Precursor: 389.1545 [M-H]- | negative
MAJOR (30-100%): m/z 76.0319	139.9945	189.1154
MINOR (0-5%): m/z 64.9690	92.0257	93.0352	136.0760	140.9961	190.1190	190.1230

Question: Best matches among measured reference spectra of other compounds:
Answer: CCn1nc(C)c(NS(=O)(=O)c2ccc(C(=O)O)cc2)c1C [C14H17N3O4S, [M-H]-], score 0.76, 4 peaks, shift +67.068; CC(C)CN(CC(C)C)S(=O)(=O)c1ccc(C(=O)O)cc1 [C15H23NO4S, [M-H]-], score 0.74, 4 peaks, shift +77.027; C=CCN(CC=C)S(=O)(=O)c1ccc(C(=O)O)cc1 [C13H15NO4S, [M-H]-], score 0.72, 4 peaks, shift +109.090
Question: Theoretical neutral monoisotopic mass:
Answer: 390.1613
Question: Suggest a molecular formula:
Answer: C20H26N2O4S
Question: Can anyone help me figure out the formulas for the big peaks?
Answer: 139.9945 C6H4O2S-, 93.0352 C6H5O-, 76.0319 C6H4-
Question: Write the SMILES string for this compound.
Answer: CCC(C)(C)NC(=O)c1ccc(S(=O)(=O)N(C)c2ccccc2OC)cc1
Question: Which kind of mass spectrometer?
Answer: Bruker timsTOF Pro 2
Question: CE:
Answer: 60 eV
Question: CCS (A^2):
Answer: 191.7
